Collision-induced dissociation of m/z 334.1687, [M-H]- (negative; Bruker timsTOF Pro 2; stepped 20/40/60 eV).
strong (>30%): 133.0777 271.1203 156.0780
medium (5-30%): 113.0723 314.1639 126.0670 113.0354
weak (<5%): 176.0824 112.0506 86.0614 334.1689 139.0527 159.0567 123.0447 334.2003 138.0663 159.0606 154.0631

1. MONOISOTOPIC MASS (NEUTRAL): 335.1758
2. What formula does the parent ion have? C16H21FN5O2-
3. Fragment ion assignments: 314.1639 C16H20N5O2-, 271.1203 C14H15N4O2-, 156.0780 C6H10N3O2-, 133.0777 C8H9N2-, 126.0670 C5H8N3O-, 113.0723 C5H9N2O-, 113.0354 C4H5N2O2-
4. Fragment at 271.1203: C14H15N4O2-
5. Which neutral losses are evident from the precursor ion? FH (hydrogen fluoride) to 314.1639
6. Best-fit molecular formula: C16H22FN5O2
7. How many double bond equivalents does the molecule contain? 8
8. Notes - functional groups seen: amide, urea, benzene ring, pyrazole
9. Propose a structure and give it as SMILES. C(Cc1nn(C)c2ccccc12)NC(=O)NC(C)C(=O)NCCF
